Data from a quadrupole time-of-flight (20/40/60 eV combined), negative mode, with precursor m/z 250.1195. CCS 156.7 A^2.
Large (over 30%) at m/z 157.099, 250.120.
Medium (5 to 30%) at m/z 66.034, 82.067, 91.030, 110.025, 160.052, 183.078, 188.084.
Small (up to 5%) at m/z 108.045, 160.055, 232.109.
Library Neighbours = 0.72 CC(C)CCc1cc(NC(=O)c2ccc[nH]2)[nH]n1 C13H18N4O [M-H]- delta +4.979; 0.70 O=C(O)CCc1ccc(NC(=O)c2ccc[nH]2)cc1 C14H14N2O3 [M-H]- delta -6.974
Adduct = [M-H]-
Neutral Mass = 251.1270
Formula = C12H17N3O3
Precursor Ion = C12H16N3O3-
Smiles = COCC1(C(N)=O)CCCN1C(=O)c1cc[nH]c1
